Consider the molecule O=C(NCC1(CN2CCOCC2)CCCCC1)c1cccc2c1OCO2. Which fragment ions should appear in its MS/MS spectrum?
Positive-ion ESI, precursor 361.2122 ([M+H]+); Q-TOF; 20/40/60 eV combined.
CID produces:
S (>30%): m/z 149.0236 [C8H5O3+] 361.2142 [C20H29N2O4+]
M (5-30%): m/z 274.1445 [C16H20NO3+]
W (<5%): m/z 100.0759 [C5H10NO+] 166.0506 [C8H8NO3+] 178.0504 [C9H8NO3+] 196.1702 [C12H22NO+]
Collision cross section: 185.4
